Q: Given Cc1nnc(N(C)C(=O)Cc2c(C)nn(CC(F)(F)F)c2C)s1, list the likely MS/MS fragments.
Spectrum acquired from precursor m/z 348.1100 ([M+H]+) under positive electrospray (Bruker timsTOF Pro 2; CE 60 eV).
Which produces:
- High (above 30% of base peak): 108.0688 124.0374 130.0445 191.0796 [C8H10F3N2+]
- Mid (5-30%): 80.0504 83.0112 [C2H2F3+] 89.0179 94.0661 95.0732 99.0020 107.0607 [C6H7N2+] 121.0765 [C7H9N2+] 122.0842 136.0638 150.0532 151.0638 164.0690 171.0733 [C8H9F2N2+] 219.0746 [C9H10F3N2O+]
- Low (below 5%): 149.0711 [C8H9N2O+]
